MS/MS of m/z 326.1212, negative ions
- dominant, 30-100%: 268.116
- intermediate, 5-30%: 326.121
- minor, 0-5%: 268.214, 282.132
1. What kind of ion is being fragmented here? [M-H]-
2. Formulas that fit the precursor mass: C16H19F2NO4 (+0.8 ppm), C13H26ClNO4S (+4.2 ppm), C11H19F6NO3 (+4.8 ppm); 44 CHNOPSFCl formulas within 10 ppm
3. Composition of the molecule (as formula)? C16H19F2NO4
4. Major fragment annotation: 268.116 C14H16F2NO2-
5. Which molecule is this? 2-{4-[(4,4-difluorocyclohexyl)(methyl)carbamoyl]phenoxy}acetic acid
6. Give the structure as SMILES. CN(C(=O)c1ccc(OCC(=O)O)cc1)C1CCC(F)(F)CC1
7. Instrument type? Bruker timsTOF Pro 2
8. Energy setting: 20 eV
9. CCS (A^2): 171.7
